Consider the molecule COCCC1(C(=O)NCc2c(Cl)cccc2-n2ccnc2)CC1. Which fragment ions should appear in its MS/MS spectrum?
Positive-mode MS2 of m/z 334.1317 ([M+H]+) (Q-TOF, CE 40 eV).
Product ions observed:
85.0657 15
95.0499 5
112.0766 4
127.0761 3
155.0620 3
156.0691 100
164.0275 27
191.0384 49
256.0649 4
270.0795 4
271.0875 7
284.0953 4
302.1073 5
